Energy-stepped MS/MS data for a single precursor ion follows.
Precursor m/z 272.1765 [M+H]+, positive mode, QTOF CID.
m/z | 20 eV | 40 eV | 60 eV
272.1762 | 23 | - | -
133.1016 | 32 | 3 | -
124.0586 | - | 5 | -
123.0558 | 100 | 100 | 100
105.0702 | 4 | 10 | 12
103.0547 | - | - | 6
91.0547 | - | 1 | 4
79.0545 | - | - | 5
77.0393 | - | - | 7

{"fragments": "133.1016 C10H13+, 123.0558 C6H7N2O+, 105.0702 C8H9+", "formula": "C16H21N3O", "smiles": "CCc1ccc(CCNC(=O)c2cc(C)n(C)n2)cc1"}
